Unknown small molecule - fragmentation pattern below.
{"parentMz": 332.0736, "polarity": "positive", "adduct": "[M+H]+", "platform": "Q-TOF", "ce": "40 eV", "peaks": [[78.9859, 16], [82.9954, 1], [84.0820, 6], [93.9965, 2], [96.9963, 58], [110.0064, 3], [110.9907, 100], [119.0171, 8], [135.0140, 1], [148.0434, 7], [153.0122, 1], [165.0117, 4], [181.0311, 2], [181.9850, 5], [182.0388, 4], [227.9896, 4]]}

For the [M+H]+ case the neutral comes to 332.0736 - 1.0073 = 331.0663 Da.
Note: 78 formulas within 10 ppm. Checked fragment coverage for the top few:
C10H11F2N7O2S +0.1 ppm, 100%
C12H17N3O4S2 +0.8 ppm, 100%
C8H13F3N5O4P +1.8 ppm, 100%
Tie-break: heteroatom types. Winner C12H17N3O4S2 (+0.8 ppm, RDBE 6); runner-up C10H11F2N7O2S needs more element kinds.
Which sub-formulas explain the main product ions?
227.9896 C7H6N3O2S2+, loss of C5H12O2
165.0117 C7H5N2OS+, loss of C5H13NO3S
148.0434 C5H10NO2S+, loss of C7H8N2O2S
119.0171 C4H7O2S+, loss of C8H11N3O2S
78.9859 CH3O2S+, loss of C11H15N3O2S
Matched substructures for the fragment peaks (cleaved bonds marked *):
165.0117 *Cc1noc(-c2cccs2)n1
148.0434 *CNS(=O)(=O)CC(*)CC
119.0171 *C(CC)CS(*)(=O)=O
78.9859 *CS(*)(=O)=O
In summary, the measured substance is CCC(CS(=O)(=O)NCc1noc(-c2cccs2)n1)OC, of composition C12H17N3O4S2.
